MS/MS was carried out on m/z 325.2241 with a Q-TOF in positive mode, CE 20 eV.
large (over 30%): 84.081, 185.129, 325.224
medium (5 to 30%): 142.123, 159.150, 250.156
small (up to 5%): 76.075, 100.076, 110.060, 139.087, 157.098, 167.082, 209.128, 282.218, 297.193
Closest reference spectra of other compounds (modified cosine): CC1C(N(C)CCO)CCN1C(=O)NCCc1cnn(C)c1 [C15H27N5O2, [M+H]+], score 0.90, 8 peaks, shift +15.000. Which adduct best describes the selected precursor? [M+H]+. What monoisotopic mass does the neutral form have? 324.2161. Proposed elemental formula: C16H28N4O3. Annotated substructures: alcohol; tertiary amine; urea; pyrrolidine. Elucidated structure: Cc1noc(C(C)C)c1NC(=O)N1CCC(N(C)CCO)C1C.
